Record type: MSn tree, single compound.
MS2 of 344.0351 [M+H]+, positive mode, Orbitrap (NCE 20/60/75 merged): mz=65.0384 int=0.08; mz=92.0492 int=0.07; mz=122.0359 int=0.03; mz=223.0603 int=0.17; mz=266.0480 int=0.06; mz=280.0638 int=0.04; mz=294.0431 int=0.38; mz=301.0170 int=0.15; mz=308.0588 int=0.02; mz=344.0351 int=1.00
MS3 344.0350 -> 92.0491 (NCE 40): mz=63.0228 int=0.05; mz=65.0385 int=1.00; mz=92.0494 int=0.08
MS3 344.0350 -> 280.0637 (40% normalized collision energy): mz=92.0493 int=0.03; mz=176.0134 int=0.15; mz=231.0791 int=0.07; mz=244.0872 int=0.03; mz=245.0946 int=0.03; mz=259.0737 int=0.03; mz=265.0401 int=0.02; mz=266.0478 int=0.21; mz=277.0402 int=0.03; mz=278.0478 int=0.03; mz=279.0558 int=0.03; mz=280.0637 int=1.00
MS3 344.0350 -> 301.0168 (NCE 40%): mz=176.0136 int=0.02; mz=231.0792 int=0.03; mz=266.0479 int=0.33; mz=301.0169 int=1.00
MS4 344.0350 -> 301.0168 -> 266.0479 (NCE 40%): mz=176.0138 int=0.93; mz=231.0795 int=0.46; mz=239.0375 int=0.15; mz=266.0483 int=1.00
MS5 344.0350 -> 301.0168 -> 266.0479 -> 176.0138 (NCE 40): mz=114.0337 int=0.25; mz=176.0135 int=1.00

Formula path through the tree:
C17H12Cl2N3O+ -(CHClO)-> C16H11ClN3+
1. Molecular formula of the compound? C17H11Cl2N3O
2. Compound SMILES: Cn1c(=O)c(-c2nc3ccccc3[nH]2)c(Cl)c2cc(Cl)ccc21
